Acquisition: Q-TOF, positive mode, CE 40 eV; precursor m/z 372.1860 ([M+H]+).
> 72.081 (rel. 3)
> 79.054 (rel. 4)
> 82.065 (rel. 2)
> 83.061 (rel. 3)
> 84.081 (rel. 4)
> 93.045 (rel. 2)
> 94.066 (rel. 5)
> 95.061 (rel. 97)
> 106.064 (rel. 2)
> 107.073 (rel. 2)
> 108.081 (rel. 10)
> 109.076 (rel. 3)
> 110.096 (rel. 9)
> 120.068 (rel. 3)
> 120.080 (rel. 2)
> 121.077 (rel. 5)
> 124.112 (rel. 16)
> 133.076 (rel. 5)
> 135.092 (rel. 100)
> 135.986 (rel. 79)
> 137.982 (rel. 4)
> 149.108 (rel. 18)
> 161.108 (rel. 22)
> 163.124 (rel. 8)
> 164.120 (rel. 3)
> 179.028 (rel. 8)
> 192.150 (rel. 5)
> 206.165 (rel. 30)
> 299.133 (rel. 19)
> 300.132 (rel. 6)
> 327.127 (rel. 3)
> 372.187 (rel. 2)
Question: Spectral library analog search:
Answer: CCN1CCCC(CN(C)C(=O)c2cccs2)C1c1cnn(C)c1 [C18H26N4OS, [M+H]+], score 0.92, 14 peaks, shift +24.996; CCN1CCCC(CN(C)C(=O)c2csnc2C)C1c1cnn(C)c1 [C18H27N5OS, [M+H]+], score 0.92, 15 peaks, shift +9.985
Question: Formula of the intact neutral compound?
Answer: C19H25N5OS
Question: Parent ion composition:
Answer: C19H26N5OS+
Question: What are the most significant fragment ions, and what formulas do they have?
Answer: 299.133 C16H19N4S+, 206.165 C12H20N3+, 161.108 C10H13N2+, 149.108 C9H13N2+, 135.986 C6H2NOS+, 135.092 C8H11N2+, 124.112 C8H14N+, 95.061 C5H7N2+
Question: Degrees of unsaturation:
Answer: 10
Question: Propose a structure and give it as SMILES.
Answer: CCN1CCCC(CN(C)C(=O)c2sccc2C#N)C1c1cnn(C)c1
